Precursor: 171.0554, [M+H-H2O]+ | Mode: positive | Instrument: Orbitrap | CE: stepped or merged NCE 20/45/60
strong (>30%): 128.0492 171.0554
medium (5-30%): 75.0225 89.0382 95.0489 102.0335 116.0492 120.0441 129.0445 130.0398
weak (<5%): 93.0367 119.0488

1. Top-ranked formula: C10H8N2O2
2. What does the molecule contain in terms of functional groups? carboxylic acid; benzene ring; pyridine
3. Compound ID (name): 4-aminoquinoline-3-carboxylic Acid
4. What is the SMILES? Nc1c(C(=O)O)cnc2ccccc12
